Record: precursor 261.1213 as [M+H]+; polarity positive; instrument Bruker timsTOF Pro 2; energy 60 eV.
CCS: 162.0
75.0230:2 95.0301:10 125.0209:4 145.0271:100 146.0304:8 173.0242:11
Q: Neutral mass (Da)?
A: 260.1136
Q: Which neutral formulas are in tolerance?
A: C12H15F3N2O (+1.4 ppm), C9H16F4N2O2 (-2.9 ppm), C9H17ClN6O (-4.7 ppm), C15H14F2N2 (+5.8 ppm); 17 CHNOPSFCl formulas within 10 ppm
Q: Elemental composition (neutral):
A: C12H15F3N2O
Q: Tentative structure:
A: CC(CN)CNC(=O)c1ccc(C(F)(F)F)cc1
